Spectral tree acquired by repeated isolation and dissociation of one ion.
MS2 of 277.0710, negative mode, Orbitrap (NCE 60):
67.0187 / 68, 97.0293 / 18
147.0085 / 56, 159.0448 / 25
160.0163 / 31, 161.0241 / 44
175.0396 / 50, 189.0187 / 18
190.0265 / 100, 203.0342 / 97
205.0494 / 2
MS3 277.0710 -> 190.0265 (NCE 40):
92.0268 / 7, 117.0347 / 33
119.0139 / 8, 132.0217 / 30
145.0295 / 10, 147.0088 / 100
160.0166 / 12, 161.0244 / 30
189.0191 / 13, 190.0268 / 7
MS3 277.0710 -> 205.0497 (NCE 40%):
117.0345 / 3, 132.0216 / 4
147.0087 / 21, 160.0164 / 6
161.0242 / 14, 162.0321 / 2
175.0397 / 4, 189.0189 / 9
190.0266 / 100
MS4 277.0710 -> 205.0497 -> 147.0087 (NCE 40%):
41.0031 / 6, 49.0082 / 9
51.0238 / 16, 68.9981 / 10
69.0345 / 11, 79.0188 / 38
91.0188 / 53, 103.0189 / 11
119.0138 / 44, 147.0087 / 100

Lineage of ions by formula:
C14H13O6- -(C4H7O2)-> C10H6O4-
C14H13O6- -(C3H4O2)-> C11H9O4- -(C3H6O)-> C8H3O3-
adduct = [M-H]-
formula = C14H14O6
smiles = COc1cc(OC)c2c(=O)cc(CCC(=O)O)oc2c1
